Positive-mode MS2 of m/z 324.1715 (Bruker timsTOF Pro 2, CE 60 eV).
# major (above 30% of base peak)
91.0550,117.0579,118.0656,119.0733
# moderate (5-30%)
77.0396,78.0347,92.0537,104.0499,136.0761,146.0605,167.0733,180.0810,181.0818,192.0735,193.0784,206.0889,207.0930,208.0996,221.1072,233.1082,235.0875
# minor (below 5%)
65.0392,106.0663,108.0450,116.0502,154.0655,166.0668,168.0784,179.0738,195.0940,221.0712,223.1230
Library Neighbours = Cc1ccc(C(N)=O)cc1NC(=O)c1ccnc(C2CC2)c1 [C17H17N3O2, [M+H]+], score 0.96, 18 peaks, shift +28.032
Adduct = [M+H]+
Neutral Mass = 323.1634
Candidate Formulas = C19H21N3O2 (+2.6 ppm), C11H25N5O4S (+4.6 ppm), C14H22ClN7 (+5.3 ppm), C24H21N (-9.8 ppm); 29 CHNOPSFCl formulas within 10 ppm
Formula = C19H21N3O2
Smiles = CCNC(=O)c1ccc(C)c(NC(=O)c2ccnc(C3CC3)c2)c1
Name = 2-cyclopropyl-N-[5-(ethylcarbamoyl)-2-methylphenyl]pyridine-4-carboxamide
